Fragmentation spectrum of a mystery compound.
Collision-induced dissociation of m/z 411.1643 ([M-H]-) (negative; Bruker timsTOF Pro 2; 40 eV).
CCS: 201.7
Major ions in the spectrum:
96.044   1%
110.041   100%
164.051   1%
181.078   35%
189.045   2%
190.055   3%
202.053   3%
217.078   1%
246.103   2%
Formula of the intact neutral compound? C22H22F2N4O2. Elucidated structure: O=C(CCN1CCCC(c2nc(-c3ccc(F)cc3)no2)C1)Nc1cccc(F)c1.
